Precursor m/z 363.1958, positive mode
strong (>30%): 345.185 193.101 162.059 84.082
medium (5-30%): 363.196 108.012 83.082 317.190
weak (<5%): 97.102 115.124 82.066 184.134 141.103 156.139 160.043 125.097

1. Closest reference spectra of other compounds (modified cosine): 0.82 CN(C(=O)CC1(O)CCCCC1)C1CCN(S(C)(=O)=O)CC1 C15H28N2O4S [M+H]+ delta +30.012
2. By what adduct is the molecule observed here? [M+H]+
3. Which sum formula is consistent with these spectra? C16H30N2O5S
4. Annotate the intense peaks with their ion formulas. 345.185 C16H29N2O4S+, 317.190 C15H29N2O3S+, 162.059 C6H12NO2S+, 108.012 C2H6NO2S+, 97.102 C7H13+, 84.082 C5H10N+
5. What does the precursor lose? H2O (water) to 345.185, CH2O2 (formic acid (or H2O + CO)) to 317.190
6. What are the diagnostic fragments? 84.082 = tetrahydropyridinium (piperidine type)
7. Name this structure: 3-[(1-methanesulfonylpiperidin-4-yl)(methyl)carbamoyl]-3,5-dimethylhexanoic acid
8. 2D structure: C(C(=O)O)C(C)(CC(C)C)C(=O)N(C)C1CCN(S(C)(=O)=O)CC1
9. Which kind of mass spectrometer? Bruker timsTOF Pro 2
10. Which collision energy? stepped 20/40/60 eV
11. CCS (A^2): 189.3
